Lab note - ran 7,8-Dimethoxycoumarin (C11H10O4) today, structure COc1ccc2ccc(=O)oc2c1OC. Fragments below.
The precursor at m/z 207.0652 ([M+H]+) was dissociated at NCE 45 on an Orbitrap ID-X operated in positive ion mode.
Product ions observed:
[118.0409:426] C8H6O+
[146.0359:589] C9H6O2+
[149.0229:280] C8H5O3+
[163.0386:999] C9H7O3+
[164.0464:335] C9H8O3+
[191.0336:384] C10H7O4+
[192.0414:866] C10H8O4+
[207.0652:158] C11H11O4+
